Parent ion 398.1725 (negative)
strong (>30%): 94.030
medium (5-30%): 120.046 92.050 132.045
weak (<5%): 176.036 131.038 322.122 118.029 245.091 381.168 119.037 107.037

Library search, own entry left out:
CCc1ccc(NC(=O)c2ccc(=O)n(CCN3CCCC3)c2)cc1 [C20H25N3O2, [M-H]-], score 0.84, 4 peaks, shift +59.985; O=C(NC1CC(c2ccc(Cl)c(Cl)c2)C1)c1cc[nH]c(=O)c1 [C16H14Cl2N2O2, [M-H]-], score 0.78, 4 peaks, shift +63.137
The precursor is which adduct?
[M-H]-
Formula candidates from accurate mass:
C21H25N3O5 (+0.9 ppm), C19H27F2N3O2S (+1.4 ppm), C15H31Cl2N5O3 (-1.6 ppm), C11H26ClF4N7O2 (+6.3 ppm), C14H30N3O8P (+6.8 ppm); 94 CHNOPSFCl formulas within 10 ppm
Candidate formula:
C21H25N3O5
Major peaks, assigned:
132.045 C8H6NO-; 120.046 C7H6NO-; 94.030 C5H4NO-; 92.050 C6H6N-
Annotated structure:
COCCn1cc(C(=O)Nc2cccc(C(=O)N3CCOCC3)c2C)ccc1=O
Which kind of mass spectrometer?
Bruker timsTOF Pro 2
Which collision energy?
60 eV
Collision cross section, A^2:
205.9
